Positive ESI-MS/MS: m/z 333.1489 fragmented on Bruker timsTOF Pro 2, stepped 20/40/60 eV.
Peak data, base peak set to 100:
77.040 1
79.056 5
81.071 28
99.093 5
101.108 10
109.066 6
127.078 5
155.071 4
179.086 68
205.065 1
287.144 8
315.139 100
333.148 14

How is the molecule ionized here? [M+H]+. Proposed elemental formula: C14H24N2O5S. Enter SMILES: CS(=O)(=O)N1CCCN(C(=O)C2CCCC(C(=O)O)C2)CC1. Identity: 3-(4-methanesulfonyl-1,4-diazepane-1-carbonyl)cyclohexane-1-carboxylic acid.
